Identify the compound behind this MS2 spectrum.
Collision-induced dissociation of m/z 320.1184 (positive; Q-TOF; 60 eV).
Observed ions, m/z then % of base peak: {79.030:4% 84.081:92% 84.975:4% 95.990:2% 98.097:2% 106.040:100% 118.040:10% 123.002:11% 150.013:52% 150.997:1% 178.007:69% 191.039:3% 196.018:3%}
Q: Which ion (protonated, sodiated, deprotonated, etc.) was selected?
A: [M+H]+
Q: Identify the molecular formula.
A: C14H17N5O2S
Q: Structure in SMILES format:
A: CN(C(=O)c1csc(-c2cn[nH]c2)n1)C1CCCCNC1=O
